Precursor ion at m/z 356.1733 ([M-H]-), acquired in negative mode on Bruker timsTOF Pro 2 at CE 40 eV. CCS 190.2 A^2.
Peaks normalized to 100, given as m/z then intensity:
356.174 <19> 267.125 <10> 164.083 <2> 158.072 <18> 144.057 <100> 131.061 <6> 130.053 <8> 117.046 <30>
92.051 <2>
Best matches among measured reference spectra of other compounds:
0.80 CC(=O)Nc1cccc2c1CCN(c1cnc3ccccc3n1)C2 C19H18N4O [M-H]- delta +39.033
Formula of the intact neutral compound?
C18H23N5O3
Please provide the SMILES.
CN(C)C(=O)C1CCC(C(=O)O)N(Cc2ncn(-c3ccccc3)n2)C1
